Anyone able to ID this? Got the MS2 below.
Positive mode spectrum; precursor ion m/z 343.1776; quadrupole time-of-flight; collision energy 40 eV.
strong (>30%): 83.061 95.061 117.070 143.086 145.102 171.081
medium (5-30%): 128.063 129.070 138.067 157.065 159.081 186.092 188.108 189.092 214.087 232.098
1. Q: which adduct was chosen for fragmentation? [M+H]+
2. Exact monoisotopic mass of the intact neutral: 342.1692
3. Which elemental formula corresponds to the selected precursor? C18H23N4O3+
4. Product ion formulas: 171.081 C12H11O+, 145.102 C11H13+, 143.086 C11H11+, 95.061 C5H7N2+, 83.061 C4H7N2+
5. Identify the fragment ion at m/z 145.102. C11H13+
6. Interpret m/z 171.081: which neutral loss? C6H12N4O2
7. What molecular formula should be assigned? C18H22N4O3
8. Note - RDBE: 10
9. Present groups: carboxylic acid, urea, benzene ring, piperidine, pyrazole
10. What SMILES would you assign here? Cc1n[nH]cc1CNC(=O)N1CCC(c2ccccc2C(=O)O)CC1
11. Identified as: 2-(1-{[(3-methyl-1H-pyrazol-4-yl)methyl]carbamoyl}piperidin-4-yl)benzoic acid
